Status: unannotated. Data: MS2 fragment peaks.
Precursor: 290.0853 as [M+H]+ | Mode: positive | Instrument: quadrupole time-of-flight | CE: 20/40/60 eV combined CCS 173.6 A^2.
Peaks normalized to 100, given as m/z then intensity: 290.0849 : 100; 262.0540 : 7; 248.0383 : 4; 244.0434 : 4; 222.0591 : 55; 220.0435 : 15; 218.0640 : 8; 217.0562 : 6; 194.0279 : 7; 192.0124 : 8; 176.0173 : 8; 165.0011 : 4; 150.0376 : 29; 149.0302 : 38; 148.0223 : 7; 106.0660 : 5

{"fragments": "222.0591 C11H12NO2S+, 150.0376 C8H8NS+, 149.0302 C8H7NS+", "formula": "C15H15NO3S", "smiles": "CCOC(=O)c1cc2cc(NC(=O)C3CC3)ccc2s1"}
